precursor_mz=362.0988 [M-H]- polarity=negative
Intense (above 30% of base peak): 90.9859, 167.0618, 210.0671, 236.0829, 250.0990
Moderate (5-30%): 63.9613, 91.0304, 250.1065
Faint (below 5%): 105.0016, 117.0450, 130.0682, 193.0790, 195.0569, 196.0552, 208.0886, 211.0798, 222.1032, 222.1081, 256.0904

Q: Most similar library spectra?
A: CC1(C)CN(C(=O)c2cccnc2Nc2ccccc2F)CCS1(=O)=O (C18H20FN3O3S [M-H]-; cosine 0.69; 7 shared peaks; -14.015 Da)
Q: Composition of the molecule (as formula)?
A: C17H18FN3O3S
Q: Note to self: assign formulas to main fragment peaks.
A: 250.0990 C15H12N3O-, 236.0829 C14H10N3O-, 210.0671 C12H8N3O-, 167.0618 C11H7N2-, 90.9859 C2H3O2S-
Q: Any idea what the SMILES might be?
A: CC1CN(C(=O)c2cccnc2Nc2ccccc2F)CCS1(=O)=O
Q: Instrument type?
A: Bruker timsTOF Pro 2
Q: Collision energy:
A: 40 eV
Q: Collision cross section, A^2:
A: 178.7
